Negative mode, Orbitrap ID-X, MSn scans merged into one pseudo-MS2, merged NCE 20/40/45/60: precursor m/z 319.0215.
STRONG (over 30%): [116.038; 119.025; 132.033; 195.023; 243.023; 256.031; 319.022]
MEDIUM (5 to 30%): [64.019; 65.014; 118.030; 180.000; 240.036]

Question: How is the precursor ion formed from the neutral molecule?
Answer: [M-H]-
Question: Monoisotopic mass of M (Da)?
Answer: 320.0289
Question: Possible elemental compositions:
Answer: C14H12N2O3S2 (-0.5 ppm), C7H14Cl2N4O6 (-0.8 ppm), C9H19Cl2N2O2PS (+1.8 ppm), C7H15ClFN4O3PS (+4.0 ppm); 49 CHNOPSFCl formulas within 5 ppm
Question: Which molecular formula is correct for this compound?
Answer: C14H12N2O3S2
Question: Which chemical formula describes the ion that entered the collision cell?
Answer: C14H11N2O3S2-
Question: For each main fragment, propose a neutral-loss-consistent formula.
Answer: 240.036 C13H8N2OS-
Question: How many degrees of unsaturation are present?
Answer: 10
Question: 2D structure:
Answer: CS(=O)(=O)c1ccc(Nc2nc(-c3ccoc3)cs2)cc1
